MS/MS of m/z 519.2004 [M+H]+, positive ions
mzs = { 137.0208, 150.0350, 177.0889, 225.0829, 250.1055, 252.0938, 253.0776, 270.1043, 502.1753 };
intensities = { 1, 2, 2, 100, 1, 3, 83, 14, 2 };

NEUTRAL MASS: 518.1941
FORMULA: C26H26F4N4O3
FRAGMENTS: 253.0776 C15H10FN2O+, 225.0829 C11H11F2N2O+
SMILES: NC(=O)C(CC1CC1)C(CCC(F)(F)F)C(=O)NC1N=C(c2ccccc2)c2cccc(F)c2NC1=O
INSTRUMENT: Orbitrap ID-X
COLLISION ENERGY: stepped or merged NCE 20/30/60
